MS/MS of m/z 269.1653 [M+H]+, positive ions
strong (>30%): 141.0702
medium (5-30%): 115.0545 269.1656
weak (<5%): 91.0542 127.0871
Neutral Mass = 268.1576
Formula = C17H20N2O
Fragments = 141.0702 C11H9+
Smiles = C(N)(=O)C1CN(Cc2cccc3ccccc23)CC1C
Instrument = Bruker timsTOF Pro 2
Collision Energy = stepped 20/40/60 eV
Ccs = 162.7
